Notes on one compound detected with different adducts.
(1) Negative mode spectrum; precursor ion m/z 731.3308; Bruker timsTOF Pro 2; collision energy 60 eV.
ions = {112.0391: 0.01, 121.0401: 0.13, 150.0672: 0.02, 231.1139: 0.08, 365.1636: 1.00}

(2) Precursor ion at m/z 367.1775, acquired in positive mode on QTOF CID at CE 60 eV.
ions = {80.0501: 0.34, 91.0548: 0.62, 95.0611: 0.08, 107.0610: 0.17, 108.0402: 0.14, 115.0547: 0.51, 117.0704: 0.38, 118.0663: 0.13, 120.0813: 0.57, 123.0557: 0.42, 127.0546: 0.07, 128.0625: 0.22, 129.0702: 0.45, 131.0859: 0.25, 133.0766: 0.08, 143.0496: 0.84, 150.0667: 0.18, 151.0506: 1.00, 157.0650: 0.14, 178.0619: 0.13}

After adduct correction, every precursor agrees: 366.1690 from 731.3308 as [2M-H]-, 366.1702 from 367.1775 as [M+H]+.
Question: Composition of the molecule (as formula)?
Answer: C20H22N4O3
Question: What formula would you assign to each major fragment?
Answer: from the [2M-H]- precursor, 365.1636 C20H21N4O3-; 231.1139 C13H15N2O2-; 121.0401 C6H5N2O-
Question: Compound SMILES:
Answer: CN1C(=O)CCC(C(=O)N2CCc3nc[nH]c(=O)c3C2)C1c1ccccc1
